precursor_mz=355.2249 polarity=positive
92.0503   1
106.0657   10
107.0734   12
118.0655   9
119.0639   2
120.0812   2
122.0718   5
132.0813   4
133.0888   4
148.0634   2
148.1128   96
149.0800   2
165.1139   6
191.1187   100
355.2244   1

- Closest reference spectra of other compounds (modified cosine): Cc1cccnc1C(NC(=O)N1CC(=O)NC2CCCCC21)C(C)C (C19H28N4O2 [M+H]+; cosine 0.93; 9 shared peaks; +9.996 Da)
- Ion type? [M+H]+
- Monoisotopic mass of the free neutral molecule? 354.2168
- Candidate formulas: C19H26N6O (+2.3 ppm), C14H32FN4O3P (-5.6 ppm), C16H30N6OS (-7.2 ppm); 34 CHNOPSFCl formulas within 10 ppm
- Formula: C19H26N6O
- Looking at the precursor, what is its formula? C19H27N6O+
- Substructures: urea; pyridine; piperazine; pyrimidine
- Name: N-[2-methyl-1-(3-methylpyridin-2-yl)propyl]-4-(pyrimidin-2-yl)piperazine-1-carboxamide
- Proposed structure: N(C(=O)N1CCN(c2ncccn2)CC1)C(c1ncccc1C)C(C)C
- MS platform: Bruker timsTOF Pro 2
- Collision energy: 20/40/60 eV combined
- CCS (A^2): 190.8
